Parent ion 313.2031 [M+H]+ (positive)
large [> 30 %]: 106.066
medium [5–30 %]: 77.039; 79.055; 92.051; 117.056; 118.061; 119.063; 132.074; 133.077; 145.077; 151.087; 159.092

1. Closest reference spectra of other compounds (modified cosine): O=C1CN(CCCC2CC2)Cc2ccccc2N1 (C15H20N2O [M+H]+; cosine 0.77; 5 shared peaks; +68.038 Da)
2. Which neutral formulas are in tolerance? C10H26ClFN8 (+1.7 ppm), C18H24N4O (+2.6 ppm), C18H32S2 (+4.1 ppm), C12H29ClN4O3 (+9.6 ppm); 19 CHNOPSFCl formulas within 10 ppm
3. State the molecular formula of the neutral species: C18H24N4O
4. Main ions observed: 159.092 C10H11N2+, 145.077 C9H9N2+, 133.077 C8H9N2+, 117.056 C8H7N+, 106.066 C7H8N+, 92.051 C6H6N+, 79.055 C6H7+, 77.039 C6H5+
5. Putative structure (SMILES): COCc1nccc(C2CCCN(Cc3ncccc3C)C2)n1
6. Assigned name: 2-(methoxymethyl)-4-{1-[(3-methylpyridin-2-yl)methyl]piperidin-3-yl}pyrimidine
7. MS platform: Bruker timsTOF Pro 2
8. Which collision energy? 60 eV
9. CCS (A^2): 170.5
